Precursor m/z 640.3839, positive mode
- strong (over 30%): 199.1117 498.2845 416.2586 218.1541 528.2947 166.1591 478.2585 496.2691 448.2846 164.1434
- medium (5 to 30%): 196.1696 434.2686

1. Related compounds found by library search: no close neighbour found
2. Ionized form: [M+H]+
3. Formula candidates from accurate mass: C27H51F2N7O8 (-0.1 ppm), C37H53NO8 (-0.8 ppm), C29H53F3N5O5P (+4.7 ppm); 150 CHNOPSFCl formulas within 5 ppm
4. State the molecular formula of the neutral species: C37H53NO8
5. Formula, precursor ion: C37H54NO8+
6. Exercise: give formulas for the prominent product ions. 528.2947 C30H42NO7+; 498.2845 C29H40NO6+; 478.2585 C29H36NO5+; 218.1541 C14H20NO+; 166.1591 C11H20N+
7. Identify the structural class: Milbemycins
8. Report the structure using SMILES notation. C1C=C(C)CC(C)C=CC=C2COC3C(O)C(C)=CC(C(=O)OC4CC1OC1(CC(=NOC)C(C)C(C(C)=CC(C)C)O1)C4)C23O
9. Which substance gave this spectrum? Moxidectin
10. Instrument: Orbitrap ID-X
11. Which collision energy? NCE 15%
